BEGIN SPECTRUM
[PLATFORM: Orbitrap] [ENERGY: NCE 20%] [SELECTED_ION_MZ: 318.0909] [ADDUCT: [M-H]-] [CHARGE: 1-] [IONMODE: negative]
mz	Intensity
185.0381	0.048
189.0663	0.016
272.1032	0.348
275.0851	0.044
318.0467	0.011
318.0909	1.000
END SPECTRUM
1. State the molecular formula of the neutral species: C15H17N3O3S
2. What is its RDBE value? 9
3. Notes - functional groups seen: amide; imide; urea; thioether; benzene ring
4. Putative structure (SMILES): N1C(=O)N(CC(=O)NCc2ccccc2)C(=O)C12CCSC2
